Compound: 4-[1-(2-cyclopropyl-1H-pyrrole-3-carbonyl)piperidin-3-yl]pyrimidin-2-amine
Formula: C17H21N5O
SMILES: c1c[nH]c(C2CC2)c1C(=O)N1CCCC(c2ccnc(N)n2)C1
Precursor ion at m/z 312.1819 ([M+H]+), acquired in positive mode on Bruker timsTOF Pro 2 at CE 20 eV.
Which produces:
(106.0656, 13); (134.0605, 100); (179.1297, 90); (205.1091, 3); (312.1825, 26)
